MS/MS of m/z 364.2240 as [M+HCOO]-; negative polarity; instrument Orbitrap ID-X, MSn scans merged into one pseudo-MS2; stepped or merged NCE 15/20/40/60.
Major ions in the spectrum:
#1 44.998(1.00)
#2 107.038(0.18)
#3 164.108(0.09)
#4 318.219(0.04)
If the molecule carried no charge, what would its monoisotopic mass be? 319.2260
Formula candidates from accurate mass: C18H29N3O2 (-0.6 ppm), C13H30ClN7 (+2.1 ppm), C11H29N9S (-2.7 ppm), C15H30FN3O3 (-4.1 ppm), C11H26FN9O (+4.3 ppm)
What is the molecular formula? C18H29N3O2
Identify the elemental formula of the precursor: C19H30N3O4-
In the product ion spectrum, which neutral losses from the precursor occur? CH2O2 (formic acid from the adduct) to 318.219
What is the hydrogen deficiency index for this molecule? 6
Annotated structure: CCCCOc1ccc(NC(=O)NCC2CCN(C)CC2)cc1
